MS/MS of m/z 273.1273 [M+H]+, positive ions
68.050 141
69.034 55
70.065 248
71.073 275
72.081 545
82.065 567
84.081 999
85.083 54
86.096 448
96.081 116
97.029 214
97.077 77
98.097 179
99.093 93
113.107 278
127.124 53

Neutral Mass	272.1195
Formula	C12H20N2O3S
Fragments	84.081 C5H10N+; 82.065 C5H8N+; 72.081 C4H10N+
Groups	tertiary amine, sulfonamide, furan
Smiles	Cc1ccc(S(=O)(=O)N2CCCN(CC)CC2)o1
Instrument	Bruker timsTOF Pro 2
Collision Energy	60 eV
Ccs	158.2
